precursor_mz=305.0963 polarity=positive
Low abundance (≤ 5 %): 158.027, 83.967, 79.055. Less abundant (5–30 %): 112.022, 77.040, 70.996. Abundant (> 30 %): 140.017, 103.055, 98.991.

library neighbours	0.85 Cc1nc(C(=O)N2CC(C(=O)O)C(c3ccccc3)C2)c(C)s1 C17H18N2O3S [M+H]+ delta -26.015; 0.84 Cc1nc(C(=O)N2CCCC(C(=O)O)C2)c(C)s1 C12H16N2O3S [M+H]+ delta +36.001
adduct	[M+H]+
candidate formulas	C10H19F2O6P (+1.0 ppm), C12H14F6O2 (-2.6 ppm), C15H16N2O3S (+2.8 ppm), C12H14F2N2O5 (+6.4 ppm), C10H16F4N2O2S (+7.1 ppm); 59 CHNOPSFCl formulas within 10 ppm
formula	C15H16N2O3S
groups	carboxylic acid; amide; benzene ring; thiazole
smiles	c1cccc(C(CNC(=O)c2nc(C)sc2C)C(=O)O)c1
name	3-[(2,5-dimethyl-1,3-thiazol-4-yl)formamido]-2-phenylpropanoic acid
instrument	Bruker timsTOF Pro 2
collision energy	60 eV
ccs	167.5
